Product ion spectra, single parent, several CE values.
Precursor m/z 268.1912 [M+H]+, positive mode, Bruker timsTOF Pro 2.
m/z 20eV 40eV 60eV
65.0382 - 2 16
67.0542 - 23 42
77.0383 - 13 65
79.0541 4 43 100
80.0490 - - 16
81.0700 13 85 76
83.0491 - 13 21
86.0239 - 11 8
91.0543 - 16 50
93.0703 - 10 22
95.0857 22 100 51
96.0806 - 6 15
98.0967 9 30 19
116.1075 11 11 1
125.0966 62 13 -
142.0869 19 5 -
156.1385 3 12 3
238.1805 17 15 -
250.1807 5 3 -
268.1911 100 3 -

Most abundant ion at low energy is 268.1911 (C15H26NO3+); at high energy it is 79.0541 (C6H7+).
Which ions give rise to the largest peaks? 238.1805 C14H24NO2+; 156.1385 C9H18NO+; 142.0869 C7H12NO2+; 125.0966 C8H13O+; 116.1075 C6H14NO+; 98.0967 C6H12N+; 96.0806 C6H10N+; 95.0857 C7H11+
What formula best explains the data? C15H25NO3
Top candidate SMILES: CC1(C)CN(C(=O)C2(C3CC3)CCOCC2)CC1O
Name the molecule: 1-(4-cyclopropyloxane-4-carbonyl)-4,4-dimethylpyrrolidin-3-ol
